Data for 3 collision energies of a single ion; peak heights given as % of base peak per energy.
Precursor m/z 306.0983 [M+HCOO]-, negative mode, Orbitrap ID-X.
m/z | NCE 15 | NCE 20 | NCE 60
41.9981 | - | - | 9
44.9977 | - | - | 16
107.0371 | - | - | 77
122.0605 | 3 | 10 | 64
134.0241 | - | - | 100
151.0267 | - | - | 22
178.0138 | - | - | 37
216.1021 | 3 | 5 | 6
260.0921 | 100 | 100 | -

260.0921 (C14H14NO4-) dominates at low energy and 134.0241 (C7H4NO2-) at high energy.
Assign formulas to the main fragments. 260.0921 C14H14NO4-, 178.0138 C8H4NO4-, 151.0267 C7H5NO3-, 134.0241 C7H4NO2-, 122.0605 C7H8NO-, 107.0371 C6H5NO-, 44.9977 CHO2-. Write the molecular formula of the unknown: C14H15NO4. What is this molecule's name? 4-(cyclopent-3-ene-1-amido)-2-methoxybenzoic acid. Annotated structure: COc1cc(NC(=O)C2CC=CC2)ccc1C(=O)O.
